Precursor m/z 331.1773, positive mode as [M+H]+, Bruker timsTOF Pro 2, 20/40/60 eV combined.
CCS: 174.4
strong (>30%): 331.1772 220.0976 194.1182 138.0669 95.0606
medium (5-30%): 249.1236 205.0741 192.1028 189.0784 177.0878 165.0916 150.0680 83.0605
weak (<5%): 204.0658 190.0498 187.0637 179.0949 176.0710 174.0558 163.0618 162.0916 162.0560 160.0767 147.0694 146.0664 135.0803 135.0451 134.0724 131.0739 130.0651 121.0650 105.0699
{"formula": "C17H22N4O3", "smiles": "COc1cc2c(cc1OC)CN(C(=O)NCc1ccnn1C)CC2"}
